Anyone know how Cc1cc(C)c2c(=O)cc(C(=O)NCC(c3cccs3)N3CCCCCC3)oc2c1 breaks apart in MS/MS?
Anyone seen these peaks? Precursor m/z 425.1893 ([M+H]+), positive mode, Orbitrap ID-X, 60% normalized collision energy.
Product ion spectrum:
100.1121;100, 117.0699;88, 271.0789;59, 145.0649;29, 149.0598;22, 97.0106;17, 129.0699;13, 228.0655;13, 157.0762;11, 281.0633;10, 298.0900;10, 55.0542;7, 125.0293;7, 175.0757;6, 173.0600;5, 201.0547;5, 128.0621;4, 159.0805;4, 280.0793;4, 309.0583;3
